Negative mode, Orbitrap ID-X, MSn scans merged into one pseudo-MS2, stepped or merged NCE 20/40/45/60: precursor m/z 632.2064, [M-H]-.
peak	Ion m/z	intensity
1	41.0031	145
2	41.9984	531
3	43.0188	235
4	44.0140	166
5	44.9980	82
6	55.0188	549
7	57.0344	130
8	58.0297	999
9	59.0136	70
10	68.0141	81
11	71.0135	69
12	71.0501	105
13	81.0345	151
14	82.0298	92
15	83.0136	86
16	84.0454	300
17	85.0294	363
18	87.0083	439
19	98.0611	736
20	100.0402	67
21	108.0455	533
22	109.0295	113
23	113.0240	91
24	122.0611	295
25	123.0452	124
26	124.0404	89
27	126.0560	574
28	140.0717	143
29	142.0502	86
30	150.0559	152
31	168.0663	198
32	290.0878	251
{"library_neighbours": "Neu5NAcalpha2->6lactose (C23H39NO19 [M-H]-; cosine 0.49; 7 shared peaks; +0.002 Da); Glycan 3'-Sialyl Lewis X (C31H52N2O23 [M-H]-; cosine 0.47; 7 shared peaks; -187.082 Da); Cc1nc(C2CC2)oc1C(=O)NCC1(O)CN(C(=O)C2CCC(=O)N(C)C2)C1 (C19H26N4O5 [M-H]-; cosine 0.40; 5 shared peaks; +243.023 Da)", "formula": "C23H39NO19", "name": "3'-Sialyllactose", "smiles": "CC(=O)NC1C(O)CC(OC2C(O)C(CO)OC(OC(C(O)CO)C(O)C(O)C=O)C2O)(C(=O)O)OC1C(O)C(O)CO"}
